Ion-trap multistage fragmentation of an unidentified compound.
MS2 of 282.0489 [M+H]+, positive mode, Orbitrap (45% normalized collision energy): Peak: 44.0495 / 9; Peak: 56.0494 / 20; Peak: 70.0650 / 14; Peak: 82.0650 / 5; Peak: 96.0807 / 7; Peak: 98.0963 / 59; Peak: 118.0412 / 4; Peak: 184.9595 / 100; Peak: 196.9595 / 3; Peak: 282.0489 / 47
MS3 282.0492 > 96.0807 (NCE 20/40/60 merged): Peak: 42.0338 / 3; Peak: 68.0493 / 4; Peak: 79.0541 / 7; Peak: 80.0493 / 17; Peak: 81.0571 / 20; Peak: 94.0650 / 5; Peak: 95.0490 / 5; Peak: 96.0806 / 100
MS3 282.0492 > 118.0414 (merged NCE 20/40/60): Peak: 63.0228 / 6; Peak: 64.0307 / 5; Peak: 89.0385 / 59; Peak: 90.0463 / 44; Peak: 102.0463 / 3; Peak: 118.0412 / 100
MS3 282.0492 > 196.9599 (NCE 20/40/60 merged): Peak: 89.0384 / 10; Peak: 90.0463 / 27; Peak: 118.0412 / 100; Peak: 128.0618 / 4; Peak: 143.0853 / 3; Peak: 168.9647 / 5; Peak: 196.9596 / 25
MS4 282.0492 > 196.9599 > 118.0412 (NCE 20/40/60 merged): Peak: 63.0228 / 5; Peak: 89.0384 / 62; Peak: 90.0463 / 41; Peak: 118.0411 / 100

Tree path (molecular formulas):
C13H17BrNO+ -(C7H7BrO)-> C6H10N+
C13H17BrNO+ -(C5H11BrN)-> C8H6O+
C13H17BrNO+ -(C5H11N)-> C8H6BrO+ -(Br)-> C8H6O+
formula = C13H16BrNO
smiles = C1CNCCC12CCc1cc(Br)ccc1O2
